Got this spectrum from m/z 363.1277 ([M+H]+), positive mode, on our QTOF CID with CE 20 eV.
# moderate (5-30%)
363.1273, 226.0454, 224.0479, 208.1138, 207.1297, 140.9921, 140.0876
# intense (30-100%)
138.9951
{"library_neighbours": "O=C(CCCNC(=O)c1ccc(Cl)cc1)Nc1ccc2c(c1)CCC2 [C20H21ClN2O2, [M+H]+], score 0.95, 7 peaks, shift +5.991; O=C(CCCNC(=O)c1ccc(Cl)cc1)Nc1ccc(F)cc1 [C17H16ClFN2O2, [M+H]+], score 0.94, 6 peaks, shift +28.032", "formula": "C19H20ClFN2O2", "fragments": "224.0479 C11H11ClNO2+, 208.1138 C12H15FNO+, 207.1297 C12H16FN2+, 140.0876 C8H11FN+", "smiles": "CCN(C(=O)CCCNC(=O)c1ccc(Cl)cc1)c1ccc(F)cc1"}
